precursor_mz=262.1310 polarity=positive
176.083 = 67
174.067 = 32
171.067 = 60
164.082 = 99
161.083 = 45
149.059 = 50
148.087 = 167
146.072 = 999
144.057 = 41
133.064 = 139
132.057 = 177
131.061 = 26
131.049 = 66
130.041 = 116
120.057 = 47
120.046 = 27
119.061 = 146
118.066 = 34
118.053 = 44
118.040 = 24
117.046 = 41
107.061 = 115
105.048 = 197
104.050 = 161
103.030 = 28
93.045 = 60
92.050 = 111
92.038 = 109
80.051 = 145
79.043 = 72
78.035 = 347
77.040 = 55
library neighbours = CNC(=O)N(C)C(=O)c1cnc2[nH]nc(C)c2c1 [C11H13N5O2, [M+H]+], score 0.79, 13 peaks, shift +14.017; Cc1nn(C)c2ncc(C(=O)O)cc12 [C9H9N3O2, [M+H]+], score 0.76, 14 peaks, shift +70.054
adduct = [M+H]+
formula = C12H15N5O2
precursor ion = C12H16N5O2+
groups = amide; imide; urea; pyridine; pyrazole
smiles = CNC(=O)N(C)C(=O)c1cnc2c(c1)c(C)nn2C
instrument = Bruker timsTOF Pro 2
collision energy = 60 eV
